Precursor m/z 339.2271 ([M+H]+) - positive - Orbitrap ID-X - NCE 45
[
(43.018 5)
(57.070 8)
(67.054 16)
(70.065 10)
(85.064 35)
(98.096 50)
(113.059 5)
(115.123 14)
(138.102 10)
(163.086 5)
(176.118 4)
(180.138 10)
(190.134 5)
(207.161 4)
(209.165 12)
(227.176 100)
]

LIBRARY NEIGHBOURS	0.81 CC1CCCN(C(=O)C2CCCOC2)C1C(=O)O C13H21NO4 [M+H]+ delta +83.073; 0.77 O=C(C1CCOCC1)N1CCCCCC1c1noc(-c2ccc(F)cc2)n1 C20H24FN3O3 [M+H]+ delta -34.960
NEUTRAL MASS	338.2206
FORMULA	C18H30N2O4
FRAGMENTS	227.176 C12H23N2O2+, 115.123 C6H15N2+, 98.096 C6H12N+, 85.064 C5H9O+, 67.054 C5H7+
DIAGNOSTIC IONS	70.065 = pyrrolinium (proline/pyrrolidine immonium), 57.070 = butyl cation
SMILES	CC1(CNC(=O)C2CCCOC2)CCN(C(=O)C2CCCOC2)C1
